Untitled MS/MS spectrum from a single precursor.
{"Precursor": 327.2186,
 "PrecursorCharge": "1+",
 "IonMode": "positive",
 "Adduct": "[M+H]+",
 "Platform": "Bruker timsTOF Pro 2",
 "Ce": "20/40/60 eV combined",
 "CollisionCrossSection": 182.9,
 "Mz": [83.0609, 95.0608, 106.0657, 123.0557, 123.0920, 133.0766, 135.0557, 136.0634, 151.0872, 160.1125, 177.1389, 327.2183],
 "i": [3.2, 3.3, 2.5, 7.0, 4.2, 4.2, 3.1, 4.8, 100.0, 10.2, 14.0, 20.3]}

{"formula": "C19H26N4O", "smiles": "Cc1n[nH]c(C(C)C)c1C(=O)NC1CCN(c2ccccc2)CC1", "name": "3-methyl-N-(1-phenylpiperidin-4-yl)-5-(propan-2-yl)-1H-pyrazole-4-carboxamide"}
